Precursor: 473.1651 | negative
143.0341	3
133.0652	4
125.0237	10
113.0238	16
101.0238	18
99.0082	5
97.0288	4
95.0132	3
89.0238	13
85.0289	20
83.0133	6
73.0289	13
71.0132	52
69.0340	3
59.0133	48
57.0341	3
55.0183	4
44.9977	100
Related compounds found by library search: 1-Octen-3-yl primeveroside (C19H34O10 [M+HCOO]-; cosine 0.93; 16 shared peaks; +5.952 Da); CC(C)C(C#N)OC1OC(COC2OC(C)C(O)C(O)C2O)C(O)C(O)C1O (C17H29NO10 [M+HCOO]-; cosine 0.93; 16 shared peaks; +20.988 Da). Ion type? [M+HCOO]-. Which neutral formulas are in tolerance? C19H23F3N4O4 (-0.6 ppm), C17H28N6O3S2 (+1.1 ppm), C15H33N4O4PS2 (-2.8 ppm), C20H28O10 (-3.2 ppm), C15H25N8O5P (-3.9 ppm); 92 CHNOPSFCl formulas within 5 ppm. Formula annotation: C20H28O10. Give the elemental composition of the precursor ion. C21H29O12-. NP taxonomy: Shikimates and Phenylpropanoids; Phenylpropanoids (C6-C3). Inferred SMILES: OCC1OC(OCC2OC(OCC=Cc3ccccc3)C(O)C(O)C2O)C(O)C1O. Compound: Rosarin. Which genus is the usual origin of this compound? Rhodiola. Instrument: Orbitrap ID-X. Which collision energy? 60% (normalized).
